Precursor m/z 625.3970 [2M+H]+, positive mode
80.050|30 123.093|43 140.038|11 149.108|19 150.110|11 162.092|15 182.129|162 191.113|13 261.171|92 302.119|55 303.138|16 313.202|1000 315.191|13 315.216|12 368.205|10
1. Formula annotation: C18H24N4O
2. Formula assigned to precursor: C36H49N8O2+
3. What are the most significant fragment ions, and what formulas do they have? 313.202 C18H25N4O+; 182.129 C9H16N3O+; 123.093 C7H11N2+; 80.050 C5H6N+
4. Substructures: amide, pyridine, pyrrolidine, pyrazole
5. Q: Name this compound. 3-(3,5-dimethyl-1H-pyrazol-4-yl)-1-[2-(pyridin-3-yl)pyrrolidin-1-yl]butan-1-one
6. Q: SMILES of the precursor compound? Cc1n[nH]c(C)c1C(C)CC(=O)N1CCCC1c1cccnc1
7. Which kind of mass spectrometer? Bruker timsTOF Pro 2
8. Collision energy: 40 eV
9. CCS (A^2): 244.5
